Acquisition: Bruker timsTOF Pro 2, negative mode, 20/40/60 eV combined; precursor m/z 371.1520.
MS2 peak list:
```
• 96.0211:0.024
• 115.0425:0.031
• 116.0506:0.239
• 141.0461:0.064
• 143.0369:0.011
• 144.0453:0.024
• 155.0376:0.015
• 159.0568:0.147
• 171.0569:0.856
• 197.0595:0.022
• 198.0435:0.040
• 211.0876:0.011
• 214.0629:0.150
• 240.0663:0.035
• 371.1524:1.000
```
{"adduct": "[M-H]-", "formula": "C22H20N4O2", "smiles": "c1ccc2c(c1)C(c1noc(CNC(=O)c3cc4ccccc4[nH]3)n1)CCC2"}
